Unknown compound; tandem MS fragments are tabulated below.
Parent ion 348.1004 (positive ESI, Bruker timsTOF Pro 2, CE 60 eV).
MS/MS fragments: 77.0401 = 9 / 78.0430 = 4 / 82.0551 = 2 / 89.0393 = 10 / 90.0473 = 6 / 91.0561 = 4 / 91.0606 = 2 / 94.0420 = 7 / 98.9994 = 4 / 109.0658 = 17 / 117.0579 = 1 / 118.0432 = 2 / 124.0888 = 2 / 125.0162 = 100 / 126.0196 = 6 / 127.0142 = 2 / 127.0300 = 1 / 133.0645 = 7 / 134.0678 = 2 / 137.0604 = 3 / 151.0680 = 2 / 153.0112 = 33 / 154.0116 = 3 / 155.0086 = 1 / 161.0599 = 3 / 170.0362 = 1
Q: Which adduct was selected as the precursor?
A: [M+H]+
Q: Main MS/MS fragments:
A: 153.0112 C8H6ClO+, 125.0162 C7H6Cl+, 109.0658 C7H9O+, 89.0393 C7H5+, 77.0401 C6H5+
Q: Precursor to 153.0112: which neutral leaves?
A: C10H13NO3
Q: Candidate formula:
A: C18H18ClNO4
Q: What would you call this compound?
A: 3-[(4-chloro-2-methylphenyl)formamido]-3-(3-methoxyphenyl)propanoic acid
Q: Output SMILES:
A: COc1cccc(C(CC(=O)O)NC(=O)c2ccc(Cl)cc2C)c1
